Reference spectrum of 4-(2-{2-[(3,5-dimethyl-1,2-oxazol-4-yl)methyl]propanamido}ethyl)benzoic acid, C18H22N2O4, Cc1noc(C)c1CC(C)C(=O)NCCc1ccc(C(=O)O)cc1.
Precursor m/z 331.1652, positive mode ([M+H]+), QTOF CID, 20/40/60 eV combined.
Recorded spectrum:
s, 30-100%:
103.055 [C8H7+], 131.050 [C9H7O+], 313.155 [C18H21N2O3+]
m, 5-30%:
77.038 [C6H5+], 105.070 [C8H9+]
w, 0-5%:
79.054 [C6H7+], 110.060 [C6H8NO+], 138.092 [C8H12NO+], 148.076 [C9H10NO+], 149.060 [C9H9O2+], 166.087 [C9H12NO2+], 331.166 [C18H23N2O4+]
